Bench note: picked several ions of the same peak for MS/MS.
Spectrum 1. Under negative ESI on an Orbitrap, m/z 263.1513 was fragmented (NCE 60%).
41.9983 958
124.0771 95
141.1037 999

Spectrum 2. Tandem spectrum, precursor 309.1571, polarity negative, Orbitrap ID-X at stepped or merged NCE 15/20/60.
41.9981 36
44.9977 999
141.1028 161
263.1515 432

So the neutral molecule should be 264.1586 from 263.1513 as [M-H]-; 264.1589 from 309.1571 as [M+HCOO]-.
Formula	C13H20N4O2
Fragments	from the [M-H]- precursor, 141.1037 C7H13N2O-, 124.0771 C7H10NO-, 41.9983 CNO-
Smiles	Cn1cc(CC(=O)NC2(C(N)=O)CCCCC2)cn1
